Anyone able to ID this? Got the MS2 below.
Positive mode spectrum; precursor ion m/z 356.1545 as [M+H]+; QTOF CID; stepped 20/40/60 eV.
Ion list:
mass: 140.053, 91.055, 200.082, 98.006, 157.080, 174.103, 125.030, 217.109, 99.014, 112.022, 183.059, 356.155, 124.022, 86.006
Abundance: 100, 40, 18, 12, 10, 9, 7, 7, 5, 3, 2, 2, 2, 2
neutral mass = 355.1467
precursor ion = C18H22N5OS+
diagnostic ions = 91.055 = benzyl/tropylium
formula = C18H21N5OS
smiles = CCC(C)(NC(=O)Nc1ccnn1Cc1ccccc1)c1nccs1
name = 3-(1-benzyl-1H-pyrazol-5-yl)-1-[2-(1,3-thiazol-2-yl)butan-2-yl]urea
